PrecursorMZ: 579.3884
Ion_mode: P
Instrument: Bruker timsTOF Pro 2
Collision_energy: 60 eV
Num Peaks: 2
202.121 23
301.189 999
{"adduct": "[2M+Na]+", "formula": "C16H26N2O2", "precursor_ion": "C32H52N4NaO4+", "fragments": "301.189 C16H26N2NaO2+", "smiles": "O=C(C1CN(C2CCOC2)C1)N(C1CCC1)C1CCC1", "name": "N,N-dicyclobutyl-1-(oxolan-3-yl)azetidine-3-carboxamide"}
